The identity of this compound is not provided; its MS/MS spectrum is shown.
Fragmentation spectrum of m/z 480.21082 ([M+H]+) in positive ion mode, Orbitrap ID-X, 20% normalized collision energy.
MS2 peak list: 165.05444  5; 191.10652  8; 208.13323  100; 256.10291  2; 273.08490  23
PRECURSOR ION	C24H29F3N3O4+
FORMULA	C24H28F3N3O4
SMILES	COc1ccc(C2CCCN2C(=O)Nc2cc(C(F)(F)F)ccc2N2CCOCC2)cc1OC
